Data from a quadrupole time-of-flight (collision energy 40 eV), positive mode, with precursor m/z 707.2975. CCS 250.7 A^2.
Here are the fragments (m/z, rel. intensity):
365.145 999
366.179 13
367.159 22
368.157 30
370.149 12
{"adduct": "[2M+Na]+", "neutral_mass": "342.1555", "formula": "C17H21F3N2O2"}
